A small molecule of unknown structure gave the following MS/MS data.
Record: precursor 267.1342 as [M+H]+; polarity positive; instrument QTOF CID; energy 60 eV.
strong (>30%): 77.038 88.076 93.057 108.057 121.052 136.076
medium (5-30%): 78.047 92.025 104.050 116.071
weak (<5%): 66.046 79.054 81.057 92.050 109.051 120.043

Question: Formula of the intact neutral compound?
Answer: C13H18N2O4
Question: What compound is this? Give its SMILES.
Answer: CCN(CC(=O)O)CC(=O)Nc1cccc(OC)c1
Question: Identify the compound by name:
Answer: 2-[ethyl({[(3-methoxyphenyl)carbamoyl]methyl})amino]acetic acid
